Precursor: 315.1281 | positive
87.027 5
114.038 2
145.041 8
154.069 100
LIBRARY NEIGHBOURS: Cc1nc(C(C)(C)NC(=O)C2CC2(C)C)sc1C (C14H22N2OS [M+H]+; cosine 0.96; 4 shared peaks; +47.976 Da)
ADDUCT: [M+H]+
NEUTRAL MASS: 314.1201
FORMULA: C16H18N4OS
FRAGMENTS: 154.069 C8H12NS+, 145.041 C8H5N2O+
RDBE: 10
SMILES: Cc1nc(C(C)(C)NC(=O)c2cccc3cn[nH]c23)sc1C
INSTRUMENT: Bruker timsTOF Pro 2
COLLISION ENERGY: 40 eV
CCS: 174.7
